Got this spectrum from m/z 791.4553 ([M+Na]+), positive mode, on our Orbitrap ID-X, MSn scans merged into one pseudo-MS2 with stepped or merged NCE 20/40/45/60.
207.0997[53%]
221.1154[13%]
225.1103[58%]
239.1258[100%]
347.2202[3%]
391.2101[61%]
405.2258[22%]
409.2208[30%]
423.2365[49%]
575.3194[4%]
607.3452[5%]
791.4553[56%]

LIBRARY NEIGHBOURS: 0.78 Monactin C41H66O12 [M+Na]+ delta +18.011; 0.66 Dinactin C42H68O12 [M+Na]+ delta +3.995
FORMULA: C41H68O13
FRAGMENTS: 391.2101 C20H32NaO6+; 239.1258 C11H20NaO4+; 225.1103 C10H18NaO4+
SMILES: CCC(O)CC1CCC(C(C)C(=O)OC(C)CC2CCC(C(C)C(=O)OC(C)CC3CCC(C(C)C(=O)OC(C)CC4CCC(C(C)C(=O)O)O4)O3)O2)O1
